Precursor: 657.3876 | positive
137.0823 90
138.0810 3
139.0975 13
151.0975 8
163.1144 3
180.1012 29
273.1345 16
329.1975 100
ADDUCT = [2M+H]+
FORMULA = C18H24N4O2
FRAGMENTS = 329.1975 C18H25N4O2+; 273.1345 C14H17N4O2+; 151.0975 C7H11N4+; 139.0975 C6H11N4+; 137.0823 C6H9N4+
GROUPS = amide, benzene ring
SMILES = CCC(C)c1ccccc1OCC(=O)N1CCn2c(C)nnc2C1
INSTRUMENT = Bruker timsTOF Pro 2
COLLISION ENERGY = 60 eV
CCS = 254.2
